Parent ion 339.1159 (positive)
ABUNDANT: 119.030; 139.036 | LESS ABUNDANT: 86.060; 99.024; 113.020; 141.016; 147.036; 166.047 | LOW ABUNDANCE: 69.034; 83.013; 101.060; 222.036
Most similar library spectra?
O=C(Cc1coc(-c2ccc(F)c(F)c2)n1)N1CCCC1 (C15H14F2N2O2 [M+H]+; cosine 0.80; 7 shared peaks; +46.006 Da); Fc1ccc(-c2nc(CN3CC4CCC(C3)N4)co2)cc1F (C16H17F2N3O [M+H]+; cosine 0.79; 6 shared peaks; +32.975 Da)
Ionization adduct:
[M+H]+
Formulas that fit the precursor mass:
C11H22N4O4S2 (+1.1 ppm), C16H16F2N2O4 (+2.4 ppm), C15H24ClFO3S (-9.6 ppm); 82 CHNOPSFCl formulas within 10 ppm
Proposed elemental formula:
C16H16F2N2O4
For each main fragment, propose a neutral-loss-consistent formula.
166.047 C9H6F2N+, 113.020 C6H3F2+, 101.060 C5H9O2+, 86.060 C4H8NO+
Structure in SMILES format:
c1(CC(=O)NCCCC(=O)OC)coc(-c2ccc(F)c(F)c2)n1
Putative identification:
methyl 4-{2-[2-(3,4-difluorophenyl)-1,3-oxazol-4-yl]acetamido}butanoate
MS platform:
Bruker timsTOF Pro 2
Which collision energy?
60 eV
CCS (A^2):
178.5
